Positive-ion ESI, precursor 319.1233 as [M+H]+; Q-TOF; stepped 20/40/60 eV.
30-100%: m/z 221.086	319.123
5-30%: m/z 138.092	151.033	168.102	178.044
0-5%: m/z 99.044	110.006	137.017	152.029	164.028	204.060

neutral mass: 318.1150
precursor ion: C15H19N4O2S+
fragments: 221.086 C10H13N4S+; 178.044 C8H8N3S+; 168.102 C9H14NO2+; 138.092 C8H12NO+; 137.017 C6H5N2S+
formula: C15H18N4O2S
rdbe: 9
groups: amide; pyridine; piperazine; thiazole
smiles: O=C(C1CCOC1)N1CCN(c2nc3cccnc3s2)CC1
